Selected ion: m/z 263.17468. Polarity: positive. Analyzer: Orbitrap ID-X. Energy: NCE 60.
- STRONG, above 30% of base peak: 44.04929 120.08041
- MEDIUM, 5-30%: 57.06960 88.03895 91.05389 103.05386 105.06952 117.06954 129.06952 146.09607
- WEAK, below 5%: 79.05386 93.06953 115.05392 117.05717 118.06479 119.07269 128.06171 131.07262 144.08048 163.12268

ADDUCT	[M+H]+
FORMULA	C15H22N2O2
NAME	tert-Butyl 2-phenylpiperazine-1-carboxylate
SMILES	CC(C)(C)OC(=O)N1CCNCC1c1ccccc1
